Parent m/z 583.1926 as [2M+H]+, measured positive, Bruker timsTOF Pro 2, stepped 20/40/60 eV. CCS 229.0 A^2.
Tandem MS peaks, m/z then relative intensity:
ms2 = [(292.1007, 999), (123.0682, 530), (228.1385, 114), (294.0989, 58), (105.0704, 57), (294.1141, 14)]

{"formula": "C15H17NO3S", "rdbe": "8", "name": "1-methyl-4-{[(3-methylphenyl)methanesulfonyl]methyl}-1,2-dihydropyridin-2-one", "smiles": "Cc1cccc(CS(=O)(=O)Cc2ccn(C)c(=O)c2)c1"}
